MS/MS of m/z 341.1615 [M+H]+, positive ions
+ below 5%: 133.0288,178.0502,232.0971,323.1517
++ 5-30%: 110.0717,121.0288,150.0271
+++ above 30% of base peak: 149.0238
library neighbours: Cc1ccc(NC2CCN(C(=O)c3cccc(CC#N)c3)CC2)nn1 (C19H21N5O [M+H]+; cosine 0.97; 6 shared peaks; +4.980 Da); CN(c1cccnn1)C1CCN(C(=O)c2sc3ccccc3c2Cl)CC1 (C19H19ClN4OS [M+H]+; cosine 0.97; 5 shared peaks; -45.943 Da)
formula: C18H20N4O3
fragments: 232.0971 C13H14NO3+; 149.0238 C8H5O3+; 121.0288 C7H5O2+; 110.0717 C5H8N3+
smiles: CN(c1cccnn1)C1CCN(C(=O)c2cccc(C(=O)O)c2)CC1
instrument: Bruker timsTOF Pro 2
collision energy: 40 eV
ccs: 176.1
